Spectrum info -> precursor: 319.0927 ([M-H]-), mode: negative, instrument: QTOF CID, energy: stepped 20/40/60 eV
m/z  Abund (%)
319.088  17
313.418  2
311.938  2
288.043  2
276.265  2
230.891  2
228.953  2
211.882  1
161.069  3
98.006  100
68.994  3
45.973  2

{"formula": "C16H17FN2O2S", "smiles": "Cc1nscc1C(=O)NCC1CCOC1c1ccc(F)cc1"}
